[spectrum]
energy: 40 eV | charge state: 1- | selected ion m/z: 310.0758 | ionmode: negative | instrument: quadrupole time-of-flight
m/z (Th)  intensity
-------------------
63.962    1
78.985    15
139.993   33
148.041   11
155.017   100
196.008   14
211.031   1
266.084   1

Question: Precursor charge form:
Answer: [M-H]-
Question: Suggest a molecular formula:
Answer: C14H17NO5S
Question: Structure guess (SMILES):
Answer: CC1(C(=O)O)CCN(C(=O)c2ccc(S(C)(=O)=O)cc2)C1
